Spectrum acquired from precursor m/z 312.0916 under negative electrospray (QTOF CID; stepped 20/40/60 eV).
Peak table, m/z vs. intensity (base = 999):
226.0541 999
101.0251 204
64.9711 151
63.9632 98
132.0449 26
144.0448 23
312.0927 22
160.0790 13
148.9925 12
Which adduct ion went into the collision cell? [M-H]-
PRECURSOR_FORMULA: C14H18NO5S-
Fragmentation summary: 226.0541 C10H12NO3S-, 64.9711 HO2S-, 63.9632 O2S-
What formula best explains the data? C14H19NO5S
Connectivity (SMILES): C1Cc2ccc(OC)cc2CN1S(=O)(=O)CCCC(=O)O
What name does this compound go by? 4-[(7-methoxy-1,2,3,4-tetrahydroisoquinolin-2-yl)sulfonyl]butanoic acid
